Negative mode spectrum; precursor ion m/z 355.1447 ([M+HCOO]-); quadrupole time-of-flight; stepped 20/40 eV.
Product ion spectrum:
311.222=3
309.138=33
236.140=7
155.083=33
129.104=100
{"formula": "C14H22N4O2S", "rdbe": "6", "smiles": "CC(C)CNC(=O)CNC(=O)NC(c1nccs1)C1CC1"}
